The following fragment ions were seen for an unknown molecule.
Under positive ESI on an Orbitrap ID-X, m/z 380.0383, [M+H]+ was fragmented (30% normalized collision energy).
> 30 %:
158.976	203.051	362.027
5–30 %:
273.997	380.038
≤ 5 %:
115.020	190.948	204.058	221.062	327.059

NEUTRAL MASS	379.0313
PRECURSOR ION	C17H16Cl2N3OS+
FRAGMENTS	362.027 C17H14Cl2N3S+, 327.059 C17H14ClN3S+, 273.997 C10H10Cl2N3S+, 203.051 C10H9N3S+, 158.976 C7H5Cl2+
FORMULA	C17H15Cl2N3OS
SMILES	Cn1c(SCc2c(Cl)cccc2Cl)nnc1C(O)c1ccccc1
NAME	{5-[(2,6-dichlorobenzyl)sulfanyl]-4-methyl-4H-1,2,4-triazol-3-yl}(phenyl)methanol
